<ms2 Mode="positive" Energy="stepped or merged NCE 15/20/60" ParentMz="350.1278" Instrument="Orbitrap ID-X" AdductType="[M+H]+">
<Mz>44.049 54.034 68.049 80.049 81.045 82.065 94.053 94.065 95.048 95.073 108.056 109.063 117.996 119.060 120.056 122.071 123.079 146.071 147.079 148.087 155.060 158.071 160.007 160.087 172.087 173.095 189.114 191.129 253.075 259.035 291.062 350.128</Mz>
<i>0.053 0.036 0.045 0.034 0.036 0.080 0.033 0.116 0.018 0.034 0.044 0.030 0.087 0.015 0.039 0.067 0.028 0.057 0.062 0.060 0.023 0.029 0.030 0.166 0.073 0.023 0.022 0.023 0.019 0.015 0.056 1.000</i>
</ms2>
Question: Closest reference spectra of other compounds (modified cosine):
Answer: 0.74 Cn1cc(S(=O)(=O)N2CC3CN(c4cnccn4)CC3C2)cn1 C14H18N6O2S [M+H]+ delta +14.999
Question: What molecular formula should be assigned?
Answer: C15H19N5O3S
Question: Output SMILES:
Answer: Cc1noc(C)c1S(=O)(=O)N1CC2CN(c3cnccn3)CC2C1
